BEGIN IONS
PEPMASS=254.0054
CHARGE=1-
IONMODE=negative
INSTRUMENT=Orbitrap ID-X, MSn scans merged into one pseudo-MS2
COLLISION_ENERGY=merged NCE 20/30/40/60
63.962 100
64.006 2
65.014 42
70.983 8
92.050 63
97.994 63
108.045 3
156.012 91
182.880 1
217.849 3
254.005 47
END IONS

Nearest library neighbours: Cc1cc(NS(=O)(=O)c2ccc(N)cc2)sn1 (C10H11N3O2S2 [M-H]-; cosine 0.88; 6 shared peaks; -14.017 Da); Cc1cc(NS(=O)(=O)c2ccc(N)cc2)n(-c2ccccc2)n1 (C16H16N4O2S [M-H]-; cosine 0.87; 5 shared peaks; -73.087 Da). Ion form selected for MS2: [M-H]-. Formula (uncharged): C9H9N3O2S2. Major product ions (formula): 156.012 C6H6NO2S-, 92.050 C6H6N-, 63.962 O2S-. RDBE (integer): 7. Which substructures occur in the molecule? aniline nitrogen, sulfonamide, benzene ring, thiazole. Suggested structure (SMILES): Nc1ccc(S(=O)(=O)Nc2nccs2)cc1. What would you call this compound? sulfathiazole.
